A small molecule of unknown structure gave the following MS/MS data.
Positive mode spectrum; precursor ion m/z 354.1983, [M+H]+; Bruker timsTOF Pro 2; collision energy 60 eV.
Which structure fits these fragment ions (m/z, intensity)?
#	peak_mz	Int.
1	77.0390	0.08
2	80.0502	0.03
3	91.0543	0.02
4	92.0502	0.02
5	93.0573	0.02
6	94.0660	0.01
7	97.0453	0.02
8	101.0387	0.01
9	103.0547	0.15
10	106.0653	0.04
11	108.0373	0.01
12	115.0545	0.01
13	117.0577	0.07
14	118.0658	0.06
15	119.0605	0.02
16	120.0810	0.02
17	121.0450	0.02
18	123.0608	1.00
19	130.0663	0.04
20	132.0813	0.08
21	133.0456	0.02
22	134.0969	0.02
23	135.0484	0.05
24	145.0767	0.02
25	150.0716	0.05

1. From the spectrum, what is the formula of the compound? C21H24FN3O
2. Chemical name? (4S,5R)-1-cyclopropyl-4-({[(4-fluoro-2-methylphenyl)methyl]amino}methyl)-5-(pyridin-3-yl)pyrrolidin-2-one
3. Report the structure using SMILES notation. Cc1cc(F)ccc1CNCC1CC(=O)N(C2CC2)C1c1cccnc1
